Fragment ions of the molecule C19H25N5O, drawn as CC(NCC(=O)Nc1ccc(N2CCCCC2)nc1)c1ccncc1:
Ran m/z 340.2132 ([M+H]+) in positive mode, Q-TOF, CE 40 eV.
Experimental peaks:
122.084 (100) (C7H10N2+); 121.076 (34) (C7H9N2+); 190.135 (24) (C11H16N3+); 178.134 (19) (C10H16N3+); 204.114 (19) (C11H14N3O+); 106.065 (12) (C7H8N+); 220.144 (11) (C12H18N3O+); 218.130 (7) (C12H16N3O+); 80.049 (7) (C5H6N+); 177.127 (5); 176.119 (5) (C10H14N3+); 219.136 (4) (C12H17N3O+); 340.213 (4) (C19H26N5O+); 94.065 (4) (C6H8N+); 261.171 (4) (C14H21N4O+); 188.119 (4) (C11H14N3+)
Collision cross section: 182.1
